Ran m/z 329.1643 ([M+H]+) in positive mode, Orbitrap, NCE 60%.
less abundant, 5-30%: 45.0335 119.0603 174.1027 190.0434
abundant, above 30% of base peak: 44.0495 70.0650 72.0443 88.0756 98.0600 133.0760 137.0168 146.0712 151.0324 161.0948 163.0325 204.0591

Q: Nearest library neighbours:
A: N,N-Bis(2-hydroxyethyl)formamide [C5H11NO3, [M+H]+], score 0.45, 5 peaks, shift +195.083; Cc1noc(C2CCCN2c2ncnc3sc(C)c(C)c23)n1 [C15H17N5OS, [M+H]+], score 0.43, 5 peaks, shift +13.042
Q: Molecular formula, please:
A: C14H24N4O3S
Q: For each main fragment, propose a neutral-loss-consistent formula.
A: 204.0591 C10H10N3S+, 163.0325 C8H7N2S+, 161.0948 C9H11N3+, 151.0324 C7H7N2S+, 137.0168 C6H5N2S+, 98.0600 C5H8NO+, 88.0756 C4H10NO+, 70.0650 C4H8N+
Q: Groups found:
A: alcohol; tertiary amine; sulfonamide; pyridine; piperazine
Q: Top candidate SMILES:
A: CC(C)NS(=O)(=O)c1cnccc1N1CCN(CCO)CC1
